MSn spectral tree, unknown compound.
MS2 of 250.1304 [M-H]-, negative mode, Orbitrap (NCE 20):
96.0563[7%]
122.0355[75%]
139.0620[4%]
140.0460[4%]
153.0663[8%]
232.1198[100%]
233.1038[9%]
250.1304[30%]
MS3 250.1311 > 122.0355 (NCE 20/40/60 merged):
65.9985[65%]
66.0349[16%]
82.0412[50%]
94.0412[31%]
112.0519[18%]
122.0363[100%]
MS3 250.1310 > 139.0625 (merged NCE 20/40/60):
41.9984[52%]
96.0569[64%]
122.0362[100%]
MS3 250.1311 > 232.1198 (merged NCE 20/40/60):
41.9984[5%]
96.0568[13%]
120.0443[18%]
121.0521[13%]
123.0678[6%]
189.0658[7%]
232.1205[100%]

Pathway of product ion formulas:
C11H16N5O2- -(C6H12N2O)-> C5H4N3O-
C11H16N5O2- -(C6H9NO)-> C5H7N4O-
C11H16N5O2- -(H2O)-> C11H14N5O-
FORMULA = C11H17N5O2
SMILES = Cc1nc(CC(=O)N2CCCCC2C(N)=O)n[nH]1
